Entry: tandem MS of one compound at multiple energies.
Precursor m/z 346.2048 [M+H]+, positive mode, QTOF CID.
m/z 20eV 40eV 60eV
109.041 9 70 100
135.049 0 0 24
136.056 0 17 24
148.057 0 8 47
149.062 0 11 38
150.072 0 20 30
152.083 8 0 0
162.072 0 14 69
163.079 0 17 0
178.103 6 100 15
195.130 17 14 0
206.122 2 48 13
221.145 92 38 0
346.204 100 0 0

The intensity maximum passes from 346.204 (C18H25FN5O+) at low energy to 109.041 (C5H5N2O+) at high energy.
Fragments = 221.145 C13H18FN2+, 206.122 C12H15FN2+, 195.130 C11H16FN2+, 178.103 C11H13FN+, 163.079 C10H10FN+, 162.072 C10H9FN+, 150.072 C9H9FN+, 149.062 C9H8FN+
Formula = C18H24FN5O
Smiles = Cc1[nH]ncc1C(=O)NC(C)c1cc(F)ccc1N1CCN(C)CC1
